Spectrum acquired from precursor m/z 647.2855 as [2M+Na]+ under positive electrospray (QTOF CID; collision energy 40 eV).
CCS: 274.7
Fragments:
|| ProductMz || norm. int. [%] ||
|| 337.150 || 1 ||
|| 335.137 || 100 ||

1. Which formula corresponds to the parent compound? C18H20N2O3
